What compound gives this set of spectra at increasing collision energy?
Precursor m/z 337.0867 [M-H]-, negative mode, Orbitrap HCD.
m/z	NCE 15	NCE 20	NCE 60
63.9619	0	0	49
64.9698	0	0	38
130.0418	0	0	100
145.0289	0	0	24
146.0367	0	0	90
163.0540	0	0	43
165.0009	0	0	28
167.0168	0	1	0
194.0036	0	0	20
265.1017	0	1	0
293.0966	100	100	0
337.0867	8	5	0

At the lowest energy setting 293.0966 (C14H17N2O3S-) is the base peak; at the highest, 130.0418 (C9H6O-) is.
fragments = 293.0966 C14H17N2O3S-, 194.0036 C9H6O3S-, 165.0009 C8H5O2S-, 163.0540 C5H11N2O2S-, 146.0367 C9H6O2-, 130.0418 C9H6O-, 64.9698 HO2S-, 63.9619 O2S-
formula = C15H18N2O5S
smiles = Cc1c(C(=O)O)oc2ccc(S(=O)(=O)N3CCN(C)CC3)cc12
name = 3-methyl-5-(4-methylpiperazin-1-yl)sulfonyl-1-benzofuran-2-carboxylic acid
